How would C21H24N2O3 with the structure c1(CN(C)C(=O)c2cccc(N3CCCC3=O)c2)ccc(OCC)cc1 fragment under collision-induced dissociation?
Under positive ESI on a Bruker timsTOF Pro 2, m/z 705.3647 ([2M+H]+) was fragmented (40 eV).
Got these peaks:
> 30 %: [135.081, 353.187]
5–30 %: [107.050, 188.072, 231.114]
Ion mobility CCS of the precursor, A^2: 270.8
